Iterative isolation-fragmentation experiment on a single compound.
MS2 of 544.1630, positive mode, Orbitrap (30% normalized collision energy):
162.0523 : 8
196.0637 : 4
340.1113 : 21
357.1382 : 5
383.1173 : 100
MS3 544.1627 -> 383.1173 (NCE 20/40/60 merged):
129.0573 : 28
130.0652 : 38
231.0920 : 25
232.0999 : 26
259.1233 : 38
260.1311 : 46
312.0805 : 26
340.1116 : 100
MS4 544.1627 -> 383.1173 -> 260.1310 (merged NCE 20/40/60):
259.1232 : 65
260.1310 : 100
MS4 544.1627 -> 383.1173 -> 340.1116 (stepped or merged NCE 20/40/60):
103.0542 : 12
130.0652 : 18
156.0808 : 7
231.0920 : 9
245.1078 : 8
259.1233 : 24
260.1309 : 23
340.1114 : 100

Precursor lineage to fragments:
C26H25F3N5O3S+ -(C7H6F3N)-> C19H19N4O3S+ -(CH3N2O3S)-> C18H16N2+
C26H25F3N5O3S+ -(C7H6F3N)-> C19H19N4O3S+ -(CHNO)-> C18H18N3O2S+
- Which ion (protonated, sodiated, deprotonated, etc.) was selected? [M+H]+
- MolecularFormula: C26H24F3N5O3S
- Can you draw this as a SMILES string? NS(=O)(=O)c1ccc(-n2nc(CCCNC(=O)Nc3ccc(C(F)(F)F)cc3)cc2-c2ccccc2)cc1
- What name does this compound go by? PTUPB
